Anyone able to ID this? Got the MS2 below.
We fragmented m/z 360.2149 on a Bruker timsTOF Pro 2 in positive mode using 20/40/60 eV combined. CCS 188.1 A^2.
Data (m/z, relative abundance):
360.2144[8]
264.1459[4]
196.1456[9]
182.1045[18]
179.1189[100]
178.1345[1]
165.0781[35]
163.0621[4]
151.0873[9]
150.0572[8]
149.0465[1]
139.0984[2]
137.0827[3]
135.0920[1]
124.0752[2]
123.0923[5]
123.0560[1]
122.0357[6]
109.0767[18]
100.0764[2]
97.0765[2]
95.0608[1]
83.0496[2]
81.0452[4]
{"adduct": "[M+H]+", "precursor_ion": "C17H26N7O2+", "formula": "C17H25N7O2", "rdbe": "9", "groups": "aniline nitrogen; urea; pyrazole; pyrimidine", "smiles": "CCn1cc(C2OCCCC2NC(=O)Nc2cnc(N(C)C)nc2)cn1"}
